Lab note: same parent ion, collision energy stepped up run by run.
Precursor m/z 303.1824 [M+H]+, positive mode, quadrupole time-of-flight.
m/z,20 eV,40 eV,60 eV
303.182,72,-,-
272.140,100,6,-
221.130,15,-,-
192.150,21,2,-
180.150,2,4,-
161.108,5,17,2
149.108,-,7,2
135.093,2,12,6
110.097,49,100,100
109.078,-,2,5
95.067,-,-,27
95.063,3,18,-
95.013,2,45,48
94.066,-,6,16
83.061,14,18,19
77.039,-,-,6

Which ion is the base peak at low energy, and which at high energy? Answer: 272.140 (C15H18N3O2+) and 110.097 (C7H12N+), respectively.
Question: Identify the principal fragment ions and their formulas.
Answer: 272.140 C15H18N3O2+, 221.130 C12H17N2O2+, 192.150 C11H18N3+, 161.108 C10H13N2+, 135.093 C8H11N2+, 110.097 C7H12N+, 95.013 C5H3O2+, 94.066 C6H8N+
Question: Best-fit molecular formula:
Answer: C16H22N4O2
Question: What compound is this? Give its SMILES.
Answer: CN1CCCC(CNC(=O)c2ccoc2)C1c1cncn1C
